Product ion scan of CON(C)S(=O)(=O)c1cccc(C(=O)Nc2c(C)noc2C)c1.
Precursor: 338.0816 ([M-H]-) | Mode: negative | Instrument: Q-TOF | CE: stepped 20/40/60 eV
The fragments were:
strong (>30%): 214.075 224.027 173.049
medium (5-30%): 131.038 76.033 [C6H4-] 160.065 138.044 [C6H6N2O2-] 102.036 [C7H4N-]
Collision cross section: 179.7
